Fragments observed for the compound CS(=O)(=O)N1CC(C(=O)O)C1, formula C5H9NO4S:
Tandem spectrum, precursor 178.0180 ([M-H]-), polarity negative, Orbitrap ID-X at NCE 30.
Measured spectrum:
- +++ (>30%): 78.9855 134.0276
- ++ (5-30%): 41.0029 63.9620
- + (<5%): 71.0134 93.9963 100.0399
